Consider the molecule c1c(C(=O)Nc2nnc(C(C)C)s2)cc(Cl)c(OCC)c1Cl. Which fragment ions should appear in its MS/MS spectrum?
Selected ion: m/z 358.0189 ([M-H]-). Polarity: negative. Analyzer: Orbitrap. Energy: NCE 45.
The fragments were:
pic 57.975 / 13; pic 141.036 / 29; pic 184.943 / 4; pic 218.907 / 6; pic 227.949 / 78; pic 232.910 / 4; pic 237.001 / 4; pic 256.988 / 100; pic 259.921 / 18; pic 328.979 / 20; pic 358.018 / 4
